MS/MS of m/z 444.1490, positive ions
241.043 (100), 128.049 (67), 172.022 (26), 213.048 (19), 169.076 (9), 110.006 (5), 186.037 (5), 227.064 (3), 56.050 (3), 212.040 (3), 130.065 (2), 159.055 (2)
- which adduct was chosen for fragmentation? [M+H]+
- Molecular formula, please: C24H21N5O2S
- Assign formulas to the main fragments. 241.043 C13H9N2OS+; 213.048 C12H9N2S+; 169.076 C11H9N2+
- Structural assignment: Cc1nn(-c2ccccc2)c2sc(C(=O)Nc3c(C)n(C)n(-c4ccccc4)c3=O)cc12
- Instrument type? Orbitrap ID-X
- CE: NCE 60
